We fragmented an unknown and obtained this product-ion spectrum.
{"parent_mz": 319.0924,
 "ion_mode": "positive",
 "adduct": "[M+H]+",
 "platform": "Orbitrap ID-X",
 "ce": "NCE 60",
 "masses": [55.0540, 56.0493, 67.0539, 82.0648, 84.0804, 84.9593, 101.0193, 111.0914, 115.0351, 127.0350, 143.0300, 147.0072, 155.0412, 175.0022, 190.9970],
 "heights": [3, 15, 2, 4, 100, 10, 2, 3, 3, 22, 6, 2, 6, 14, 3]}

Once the [M+H]+ adduct is accounted for, M = 319.0924 - 1.0073 = 318.0851 Da.
Neutral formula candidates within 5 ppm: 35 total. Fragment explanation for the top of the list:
C15H14N2O6 -0.2 ppm, 89%
C11H10F4N6O -0.3 ppm, 85%
C13H16F2N2O3S +0.5 ppm, 95%
C13H14ClF3N4 -2.5 ppm, 82%
C7H17F2N6O2PS +3.7 ppm, 92%
Fragment-based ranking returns C13H16F2N2O3S; error = +0.5 ppm, RDBE = 6.
Subformula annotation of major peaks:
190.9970 C7H5F2O2S+, loss of C6H12N2O
175.0022 C7H5F2OS+, loss of C6H12N2O2
127.0350 C7H5F2+, loss of C6H12N2O3S
115.0351 C6H5F2+, loss of C7H12N2O3S
84.0804 C5H10N+, loss of C8H7F2NO3S
82.0648 C5H8N+, loss of C8H9F2NO3S
56.0493 C3H6N+, loss of C10H11F2NO3S
Record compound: 2,5-difluoro-4-methyl-N-(2-oxoazepan-3-yl)benzene-1-sulfonamide [C13H16F2N2O3S] Cc1cc(F)c(S(=O)(=O)NC2CCCCNC2=O)cc1F
